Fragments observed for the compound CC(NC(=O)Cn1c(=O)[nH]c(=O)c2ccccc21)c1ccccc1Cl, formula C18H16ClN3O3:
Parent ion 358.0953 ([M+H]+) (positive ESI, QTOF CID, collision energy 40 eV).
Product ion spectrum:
mz = [77.040, 103.055, 132.045, 139.031, 175.051, 203.045];
h = [4.2, 38.9, 77.8, 100.0, 28.3, 9.1];
